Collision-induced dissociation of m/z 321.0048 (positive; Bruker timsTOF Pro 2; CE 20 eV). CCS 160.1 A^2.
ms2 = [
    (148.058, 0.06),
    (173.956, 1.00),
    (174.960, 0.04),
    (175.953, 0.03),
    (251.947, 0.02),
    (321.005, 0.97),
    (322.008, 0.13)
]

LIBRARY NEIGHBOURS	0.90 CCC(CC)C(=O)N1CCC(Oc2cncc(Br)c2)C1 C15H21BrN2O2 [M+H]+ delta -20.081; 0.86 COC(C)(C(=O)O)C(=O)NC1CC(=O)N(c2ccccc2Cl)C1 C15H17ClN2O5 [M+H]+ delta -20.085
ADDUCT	[M+H]+
FORMULA	C11H11BrF2N2O2
PRECURSOR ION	C11H12BrF2N2O2+
SMILES	O=C(C(F)F)N1CCC(Oc2cncc(Br)c2)C1
